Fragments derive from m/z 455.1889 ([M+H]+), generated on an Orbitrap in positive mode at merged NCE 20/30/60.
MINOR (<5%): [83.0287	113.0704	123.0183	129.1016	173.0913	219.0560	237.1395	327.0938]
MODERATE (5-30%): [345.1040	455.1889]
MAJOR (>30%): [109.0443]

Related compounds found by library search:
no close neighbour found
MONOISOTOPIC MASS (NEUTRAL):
454.1816
What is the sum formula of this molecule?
C24H24F2N4O3
Hallmark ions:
109.0443 = fluorobenzyl
Propose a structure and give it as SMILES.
CC(=O)N1CCN(C(=O)c2cn(Cc3ccc(F)cc3)nc2OCc2ccc(F)cc2)CC1
